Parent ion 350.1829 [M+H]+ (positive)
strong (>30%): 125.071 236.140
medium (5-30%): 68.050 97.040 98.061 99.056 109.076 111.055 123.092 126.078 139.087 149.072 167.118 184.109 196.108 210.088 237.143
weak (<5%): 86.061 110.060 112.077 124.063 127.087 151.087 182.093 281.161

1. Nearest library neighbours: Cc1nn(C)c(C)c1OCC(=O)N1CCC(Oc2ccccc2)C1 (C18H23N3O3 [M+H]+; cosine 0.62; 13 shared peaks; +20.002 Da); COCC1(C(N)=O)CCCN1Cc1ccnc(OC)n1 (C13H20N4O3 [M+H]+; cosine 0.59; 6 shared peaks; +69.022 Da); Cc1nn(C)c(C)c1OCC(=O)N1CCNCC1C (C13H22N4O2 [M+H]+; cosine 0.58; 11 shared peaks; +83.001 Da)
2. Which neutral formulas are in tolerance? C16H23N5O4 (+1.8 ppm), C19H22F3N3 (-2.7 ppm), C14H28FN5S2 (-4.0 ppm); 33 CHNOPSFCl formulas within 10 ppm
3. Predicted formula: C16H23N5O4
4. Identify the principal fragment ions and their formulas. 236.140 C12H18N3O2+, 125.071 C6H9N2O+, 123.092 C7H11N2+, 99.056 C4H7N2O+, 98.061 C5H8NO+
5. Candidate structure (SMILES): Cc1nn(C)c(C)c1OCC(=O)N1CC(O)C(Oc2cnn(C)c2)C1
6. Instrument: Bruker timsTOF Pro 2
7. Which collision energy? 40 eV
8. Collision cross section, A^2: 178.3
